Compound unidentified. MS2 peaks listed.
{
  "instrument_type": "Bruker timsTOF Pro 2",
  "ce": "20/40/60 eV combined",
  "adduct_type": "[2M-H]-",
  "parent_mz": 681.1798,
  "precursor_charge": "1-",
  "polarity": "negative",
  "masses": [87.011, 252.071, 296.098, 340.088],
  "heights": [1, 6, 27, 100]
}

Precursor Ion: C30H37N2O12S2-
Formula: C15H19NO6S
Rdbe: 7
Smiles: CC1(C)Cc2cccc(S(=O)(=O)N3CCOC(C(=O)O)C3)c2O1
